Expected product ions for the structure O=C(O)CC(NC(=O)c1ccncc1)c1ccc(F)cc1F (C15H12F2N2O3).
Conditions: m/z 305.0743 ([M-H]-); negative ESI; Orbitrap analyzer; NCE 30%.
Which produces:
41.9981:30[CNO-] 121.0402:100[C6H5N2O-] 137.0402:23
